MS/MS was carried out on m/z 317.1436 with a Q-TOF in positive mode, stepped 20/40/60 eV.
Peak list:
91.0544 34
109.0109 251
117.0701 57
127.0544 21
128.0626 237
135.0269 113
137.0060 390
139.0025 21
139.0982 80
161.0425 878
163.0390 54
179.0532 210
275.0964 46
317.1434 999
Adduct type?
[M+H]+
Uncharged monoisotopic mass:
316.1358
Any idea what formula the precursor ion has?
C16H21N4OS+
Determine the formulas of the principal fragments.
275.0964 C13H15N4OS+; 179.0532 C10H11OS+; 161.0425 C10H9S+; 139.0982 C6H11N4+; 137.0060 C7H5OS+; 135.0269 C8H7S+; 109.0109 C6H5S+
Which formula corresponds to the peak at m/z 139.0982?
C6H11N4+
So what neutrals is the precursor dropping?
C3H6 (propene) to 275.0964
Best-fit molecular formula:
C16H20N4OS
Degree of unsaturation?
9
What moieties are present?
amide, thioether, benzene ring
What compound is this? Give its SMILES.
c1(SC(C)C)ccccc1C(=O)Nc1nnc2n1CCCC2
What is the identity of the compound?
2-(propan-2-ylsulfanyl)-N-{5H,6H,7H,8H-[1,2,4]triazolo[4,3-a]pyridin-3-yl}benzamide
